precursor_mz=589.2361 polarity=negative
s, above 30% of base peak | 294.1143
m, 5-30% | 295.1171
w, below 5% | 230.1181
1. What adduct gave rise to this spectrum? [2M-H]-
2. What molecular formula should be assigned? C15H18FNO4
3. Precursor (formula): C30H35F2N2O8-
4. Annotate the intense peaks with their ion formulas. 294.1143 C15H17FNO4-
5. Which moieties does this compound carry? carboxylic acid; amide; methoxy; benzene ring; piperidine; aryl fluoride
6. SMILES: COc1ccc(C(=O)N2CCCC(C)C2C(=O)O)c(F)c1
7. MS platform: Bruker timsTOF Pro 2
8. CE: 20 eV
9. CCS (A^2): 228.6
